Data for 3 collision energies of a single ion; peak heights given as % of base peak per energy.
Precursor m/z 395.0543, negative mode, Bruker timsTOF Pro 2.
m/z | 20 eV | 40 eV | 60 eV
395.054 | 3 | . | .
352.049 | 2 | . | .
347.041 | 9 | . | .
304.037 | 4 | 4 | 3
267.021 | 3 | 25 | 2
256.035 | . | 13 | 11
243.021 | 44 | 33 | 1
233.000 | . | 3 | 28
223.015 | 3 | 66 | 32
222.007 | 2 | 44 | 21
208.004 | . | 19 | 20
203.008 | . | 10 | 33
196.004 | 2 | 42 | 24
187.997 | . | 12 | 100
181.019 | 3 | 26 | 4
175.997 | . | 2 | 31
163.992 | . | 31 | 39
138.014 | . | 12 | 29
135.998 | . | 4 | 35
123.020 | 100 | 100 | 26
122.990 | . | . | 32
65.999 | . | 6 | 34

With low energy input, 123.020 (C5H3N2O2-) is the prominent product ion; with high energy input, 187.997 (C10H3FNS-) is.
- Ion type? [M-H]-
- Annotate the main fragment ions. 243.021 C10H6F3N2S-; 208.004 C10H4F2NS-; 196.004 C9H4F2NS-; 187.997 C10H3FNS-; 123.020 C5H3N2O2-
- Candidate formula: C15H11F3N6O2S
- Structure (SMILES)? c1(F)cc(F)cc(F)c1-c1nc(NC(=O)c2cn(CC(N)=O)nn2)sc1C
